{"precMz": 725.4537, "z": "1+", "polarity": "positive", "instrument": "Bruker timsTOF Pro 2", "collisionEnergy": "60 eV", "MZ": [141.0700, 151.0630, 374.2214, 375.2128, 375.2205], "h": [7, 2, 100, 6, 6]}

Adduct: [2M+Na]+. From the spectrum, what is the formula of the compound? C22H29N3O. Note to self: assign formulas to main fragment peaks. 374.2214 C22H29N3NaO+; 141.0700 C11H9+. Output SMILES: C1CCCC1NC(=O)CN1CCN(Cc2cccc3ccccc23)CC1.
